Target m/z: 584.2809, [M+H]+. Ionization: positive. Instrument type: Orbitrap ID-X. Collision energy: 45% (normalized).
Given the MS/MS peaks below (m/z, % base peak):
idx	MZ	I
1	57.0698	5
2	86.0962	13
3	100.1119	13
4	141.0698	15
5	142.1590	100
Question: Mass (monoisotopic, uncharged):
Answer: 583.2732
Question: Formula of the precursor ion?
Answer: C33H44Cl2N3O2+
Question: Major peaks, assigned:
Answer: 142.1590 C9H20N+; 141.0698 C11H9+; 100.1119 C6H14N+; 86.0962 C5H12N+; 57.0698 C4H9+
Question: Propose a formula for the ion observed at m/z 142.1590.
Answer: C9H20N+
Question: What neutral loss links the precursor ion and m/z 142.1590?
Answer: C24H24Cl2N2O2
Question: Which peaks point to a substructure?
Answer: 57.0698 = butyl cation
Question: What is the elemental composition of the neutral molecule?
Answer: C33H43Cl2N3O2
Question: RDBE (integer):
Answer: 13
Question: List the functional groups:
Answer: amide; tertiary amine; benzene ring; piperazine; aryl chloride
Question: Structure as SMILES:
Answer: CC(C)CN(CC(=O)N1CCN(CC(OCc2ccc3ccccc3c2)c2ccc(Cl)cc2Cl)CC1)CC(C)C
